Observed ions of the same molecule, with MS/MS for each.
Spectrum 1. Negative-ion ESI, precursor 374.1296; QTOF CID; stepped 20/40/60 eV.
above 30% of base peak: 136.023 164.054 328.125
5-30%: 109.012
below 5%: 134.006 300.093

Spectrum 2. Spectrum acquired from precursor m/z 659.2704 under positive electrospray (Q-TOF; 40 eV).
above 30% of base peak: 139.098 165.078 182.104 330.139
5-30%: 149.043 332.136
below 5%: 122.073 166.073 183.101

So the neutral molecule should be 329.1314 from 374.1296 as [M+HCOO]-, 329.1316 from 659.2704 as [2M+H]+.
FORMULA	C16H19N5OS
FRAGMENTS	from the [M+HCOO]- precursor, 328.125 C16H18N5OS-, 164.054 C9H10NS-, 136.023 C7H6NS-, 109.012 C6H5S-
SMILES	O=C(NCc1nnc2n1CCC2)NC1CCSc2ccccc21
NAME	1-(3,4-dihydro-2H-1-benzothiopyran-4-yl)-3-({5H,6H,7H-pyrrolo[2,1-c][1,2,4]triazol-3-yl}methyl)urea
